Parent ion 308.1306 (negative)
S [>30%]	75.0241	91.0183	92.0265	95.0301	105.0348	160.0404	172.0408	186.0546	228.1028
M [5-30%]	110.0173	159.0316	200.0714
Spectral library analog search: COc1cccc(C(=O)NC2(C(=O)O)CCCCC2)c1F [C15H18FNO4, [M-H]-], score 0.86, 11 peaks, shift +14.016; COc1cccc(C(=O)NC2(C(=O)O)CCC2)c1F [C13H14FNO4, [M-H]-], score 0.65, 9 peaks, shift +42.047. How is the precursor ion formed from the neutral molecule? [M-H]-. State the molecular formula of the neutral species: C16H20FNO4. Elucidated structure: C1CC(NC(=O)c2cccc(OC)c2F)(C(=O)O)CCC1C. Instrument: Bruker timsTOF Pro 2. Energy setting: 60 eV. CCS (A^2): 176.8.
